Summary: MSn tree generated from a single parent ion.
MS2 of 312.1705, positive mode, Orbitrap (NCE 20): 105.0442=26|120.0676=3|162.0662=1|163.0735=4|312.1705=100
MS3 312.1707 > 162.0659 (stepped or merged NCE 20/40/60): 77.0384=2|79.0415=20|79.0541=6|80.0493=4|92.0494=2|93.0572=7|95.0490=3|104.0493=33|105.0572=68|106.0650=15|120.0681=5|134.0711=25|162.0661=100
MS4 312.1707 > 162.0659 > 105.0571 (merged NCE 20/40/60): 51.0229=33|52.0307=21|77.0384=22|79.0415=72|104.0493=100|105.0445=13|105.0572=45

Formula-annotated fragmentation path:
C18H22N3O2+ -(C10H14O)-> C8H8N3O+ -(CHN2O)-> C7H7N+
adduct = [M+H]+
formula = C18H21N3O2
smiles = CC(C)(C)c1ccccc1OCC(=O)NN=Cc1ccncc1
